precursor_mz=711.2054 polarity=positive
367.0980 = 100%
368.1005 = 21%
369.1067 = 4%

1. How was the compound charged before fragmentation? [2M+Na]+
2. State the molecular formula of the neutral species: C17H14F2N4O2
3. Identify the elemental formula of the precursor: C34H28F4N8NaO4+
4. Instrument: Bruker timsTOF Pro 2
5. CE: 20 eV
6. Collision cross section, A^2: 237.1
